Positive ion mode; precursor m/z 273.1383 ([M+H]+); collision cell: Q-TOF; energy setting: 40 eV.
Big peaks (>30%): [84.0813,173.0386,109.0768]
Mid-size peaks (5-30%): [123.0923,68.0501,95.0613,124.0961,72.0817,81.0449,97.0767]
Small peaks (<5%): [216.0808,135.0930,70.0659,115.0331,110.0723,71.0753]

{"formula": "C11H20N4O2S", "name": "1-[(1-ethyl-2-methyl-1H-imidazol-4-yl)sulfonyl]-N,N-dimethylazetidin-3-amine", "smiles": "CCn1cc(S(=O)(=O)N2CC(N(C)C)C2)nc1C"}
